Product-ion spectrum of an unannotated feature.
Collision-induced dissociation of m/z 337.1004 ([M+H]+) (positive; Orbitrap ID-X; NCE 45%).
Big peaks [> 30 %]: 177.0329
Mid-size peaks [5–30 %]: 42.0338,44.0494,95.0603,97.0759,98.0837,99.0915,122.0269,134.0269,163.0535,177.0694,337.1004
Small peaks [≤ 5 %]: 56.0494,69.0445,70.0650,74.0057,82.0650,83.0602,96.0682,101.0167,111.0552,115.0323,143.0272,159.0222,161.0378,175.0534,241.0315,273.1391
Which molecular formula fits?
C11H20N4O4S2
Annotated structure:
N1(S(C)(=O)=O)CCCN(S(=O)(=O)c2cn(C)c(C)n2)CC1
